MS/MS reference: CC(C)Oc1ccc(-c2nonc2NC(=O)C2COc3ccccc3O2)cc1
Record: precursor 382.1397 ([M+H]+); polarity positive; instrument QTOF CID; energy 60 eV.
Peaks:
30-100%: 119.0369 [C7H5NO+]; 121.0288 [C7H5O2+] | 5-30%: 93.0335 [C6H5O+]; 135.0443 [C8H7O2+]; 201.0665 [C11H9N2O2+] | 0-5%: 77.0385 [C6H5+]; 91.0414; 107.0494 [C7H7O+]; 147.0558 [C8H7N2O+]; 148.0398 [C8H6NO2+]; 149.0475 [C8H7NO2+]; 174.0796 [C10H10N2O+]
CCS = 186.7
